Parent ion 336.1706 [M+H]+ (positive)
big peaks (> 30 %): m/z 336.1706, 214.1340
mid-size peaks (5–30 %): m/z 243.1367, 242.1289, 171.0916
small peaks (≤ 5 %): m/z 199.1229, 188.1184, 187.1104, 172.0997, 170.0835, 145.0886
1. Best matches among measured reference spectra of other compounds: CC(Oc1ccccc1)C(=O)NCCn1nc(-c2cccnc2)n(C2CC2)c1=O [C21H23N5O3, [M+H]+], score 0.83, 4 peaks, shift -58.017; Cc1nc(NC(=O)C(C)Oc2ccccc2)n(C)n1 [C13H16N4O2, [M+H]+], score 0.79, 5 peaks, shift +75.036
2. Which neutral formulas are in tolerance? C20H21N3O2 (-0.2 ppm), C12H25N5O4S (+1.8 ppm), C15H22ClN7 (+2.4 ppm), C8H24F2N7O3P (-3.9 ppm); 18 CHNOPSFCl formulas within 5 ppm
3. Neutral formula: C20H21N3O2
4. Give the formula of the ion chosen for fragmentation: C20H22N3O2+
5. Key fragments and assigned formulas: 242.1289 C14H16N3O+; 214.1340 C13H16N3+; 171.0916 C11H11N2+
6. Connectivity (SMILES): c1ccccc1OC(C)C(=O)NN=Cc1c(C)n(C)c2ccccc12
7. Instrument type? Orbitrap ID-X
8. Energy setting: 20% (normalized)
